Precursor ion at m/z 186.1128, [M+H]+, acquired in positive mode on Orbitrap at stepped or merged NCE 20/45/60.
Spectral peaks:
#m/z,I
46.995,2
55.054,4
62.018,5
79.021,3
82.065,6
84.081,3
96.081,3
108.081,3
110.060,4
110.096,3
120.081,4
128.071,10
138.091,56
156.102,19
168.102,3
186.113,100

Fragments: 156.102 C8H14NO2+, 138.091 C8H12NO+, 128.071 C6H10NO2+
Neutral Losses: CH2O (formaldehyde) to 156.102
Formula: C9H15NO3
Rdbe: 3
Class: Quinuclidines / Quinuclidones
Name: prima-1
Smiles: O=C1C2CCN(CC2)C1(CO)CO
